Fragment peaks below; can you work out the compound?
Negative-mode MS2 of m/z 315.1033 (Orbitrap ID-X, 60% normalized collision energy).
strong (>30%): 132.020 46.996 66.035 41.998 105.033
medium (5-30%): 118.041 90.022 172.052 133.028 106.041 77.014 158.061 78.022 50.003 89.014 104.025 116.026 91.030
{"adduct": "[M-H]-", "formula": "C14H16N6OS", "smiles": "CSCCC(C(=O)Nc1ccn2nnnc2c1)n1cccc1"}
